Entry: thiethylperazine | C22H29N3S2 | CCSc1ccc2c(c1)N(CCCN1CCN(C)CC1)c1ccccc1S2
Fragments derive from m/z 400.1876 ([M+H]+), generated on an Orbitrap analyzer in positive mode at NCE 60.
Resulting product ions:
42.0337; 6
70.0647; 100
98.0835; 8
98.0959; 2
113.1069; 57
141.1382; 17
211.0448; 4
239.0759; 4
240.0837; 5
243.0168; 2
